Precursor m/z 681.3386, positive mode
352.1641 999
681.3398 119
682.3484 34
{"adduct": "[2M+Na]+", "neutral_mass": "329.1739", "formula": "C18H23N3O3", "precursor_ion": "C36H46N6NaO6+", "instrument": "Bruker timsTOF Pro 2", "collision_energy": "20 eV", "ccs": "252.6"}
